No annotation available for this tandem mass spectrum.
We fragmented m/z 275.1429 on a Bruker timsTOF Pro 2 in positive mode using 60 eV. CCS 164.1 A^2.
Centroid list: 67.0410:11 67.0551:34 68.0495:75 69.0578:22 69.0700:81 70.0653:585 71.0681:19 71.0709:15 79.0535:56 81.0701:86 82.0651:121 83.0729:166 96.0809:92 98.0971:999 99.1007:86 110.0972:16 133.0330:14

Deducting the [M+H]+ adduct from the precursor gives 275.1429 - 1.0073 = 274.1356 Da.
18 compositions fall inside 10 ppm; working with C12H22N2O3S (+1.9 ppm; RDBE 3).
Fragment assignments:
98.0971 C6H12N+, loss of C6H11NO3S
96.0809 C6H10N+, loss of C6H13NO3S
83.0729 C5H9N+, loss of C7H14NO3S
82.0651 C5H8N+, loss of C7H15NO3S
81.0701 C6H9+, loss of C6H14N2O3S
79.0535 C6H7+, loss of C6H16N2O3S
70.0653 C4H8N+, loss of C8H15NO3S
69.0700 C5H9+, loss of C7H14N2O3S
68.0495 C4H6N+, loss of C8H17NO3S
Fragment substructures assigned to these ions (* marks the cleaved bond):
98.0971 *C1(C)CCCNC1
96.0809 *C1(C)CCCNC1
83.0729 *C1(*)CCCNC1
82.0651 *C1(*)CCCNC1
Record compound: N-(1,1-dioxo-1lambda6-thian-3-yl)-3-methylpiperidine-3-carboxamide [C12H22N2O3S] CC1(C(=O)NC2CCCS(=O)(=O)C2)CCCNC1
